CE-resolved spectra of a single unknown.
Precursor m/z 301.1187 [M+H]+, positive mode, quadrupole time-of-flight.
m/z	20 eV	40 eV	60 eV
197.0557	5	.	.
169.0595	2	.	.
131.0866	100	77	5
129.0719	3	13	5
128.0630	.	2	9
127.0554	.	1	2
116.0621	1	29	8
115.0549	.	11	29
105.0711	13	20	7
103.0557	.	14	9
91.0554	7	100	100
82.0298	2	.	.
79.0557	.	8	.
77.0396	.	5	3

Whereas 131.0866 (C10H11+) is the most intense fragment under gentle conditions, 91.0554 (C7H7+) prevails under harsh ones.
{"formula": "C16H16N2O4", "smiles": "COC(=O)c1cc(C(=O)NC2CCC2c2ccccc2)on1"}
